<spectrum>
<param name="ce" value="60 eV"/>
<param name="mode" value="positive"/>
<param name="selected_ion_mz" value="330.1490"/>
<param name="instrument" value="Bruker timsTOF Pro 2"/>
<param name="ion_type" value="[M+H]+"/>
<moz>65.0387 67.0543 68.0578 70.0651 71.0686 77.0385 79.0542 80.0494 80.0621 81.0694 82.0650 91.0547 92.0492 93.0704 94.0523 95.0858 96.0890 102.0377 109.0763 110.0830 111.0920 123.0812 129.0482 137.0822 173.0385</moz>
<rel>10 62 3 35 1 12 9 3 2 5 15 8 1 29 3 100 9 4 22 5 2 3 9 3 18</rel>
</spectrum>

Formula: C14H23N3O4S
Smiles: S(=O)(=O)(NC1CCCCCC1C(=O)O)c1c[nH]c(C(C)C)n1
Name: rac-(1R,2S)-2-[2-(propan-2-yl)-1H-imidazole-4-sulfonamido]cycloheptane-1-carboxylic acid
